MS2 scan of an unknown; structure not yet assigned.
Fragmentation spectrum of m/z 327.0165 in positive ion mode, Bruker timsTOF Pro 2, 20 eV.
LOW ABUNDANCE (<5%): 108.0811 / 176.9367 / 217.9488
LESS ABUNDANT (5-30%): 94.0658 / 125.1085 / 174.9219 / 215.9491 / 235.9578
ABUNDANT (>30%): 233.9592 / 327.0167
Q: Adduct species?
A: [M+H]+
Q: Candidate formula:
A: C13H15BrN2OS
Q: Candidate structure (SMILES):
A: CN(C(=O)Cc1cscc1Br)C1CCCC1C#N
